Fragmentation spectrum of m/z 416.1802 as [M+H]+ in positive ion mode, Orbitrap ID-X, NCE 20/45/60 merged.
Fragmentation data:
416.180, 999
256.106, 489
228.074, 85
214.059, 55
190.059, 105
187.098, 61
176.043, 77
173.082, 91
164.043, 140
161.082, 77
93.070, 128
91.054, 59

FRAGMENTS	256.106 C12H13F3N3+; 164.043 C5H5F3N3+; 93.070 C7H9+
FORMULA	C20H20F3N7
SMILES	C1C2CN(c3nc(C)nc4cnccc34)CC2N(c2nccc(C(F)(F)F)n2)C1C
